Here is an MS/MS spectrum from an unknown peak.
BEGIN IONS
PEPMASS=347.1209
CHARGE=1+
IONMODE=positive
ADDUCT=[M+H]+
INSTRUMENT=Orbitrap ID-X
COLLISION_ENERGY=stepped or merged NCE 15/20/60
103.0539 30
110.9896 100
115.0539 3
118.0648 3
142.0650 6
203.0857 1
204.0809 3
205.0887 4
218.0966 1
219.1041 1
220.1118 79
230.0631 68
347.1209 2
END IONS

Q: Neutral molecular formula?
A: C21H18N2OS
Q: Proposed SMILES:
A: O=C(NCC(c1ccccc1)c1c[nH]c2ccccc12)c1cccs1
